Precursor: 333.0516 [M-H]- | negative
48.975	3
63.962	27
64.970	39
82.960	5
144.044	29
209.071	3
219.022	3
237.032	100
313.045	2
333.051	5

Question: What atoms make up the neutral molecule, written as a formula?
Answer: C13H13F3N2O3S
Question: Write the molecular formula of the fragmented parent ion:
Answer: C13H12F3N2O3S-
Question: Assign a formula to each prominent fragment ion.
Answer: 144.044 C9H6NO-; 64.970 HO2S-; 63.962 O2S-
Question: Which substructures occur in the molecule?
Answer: sulfonamide, pyridine, furan, trifluoromethyl
Question: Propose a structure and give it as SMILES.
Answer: C(F)(F)(F)CCS(=O)(=O)NCc1cncc(-c2ccco2)c1
Question: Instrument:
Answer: Orbitrap ID-X
Question: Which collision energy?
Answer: stepped or merged NCE 15/20/60
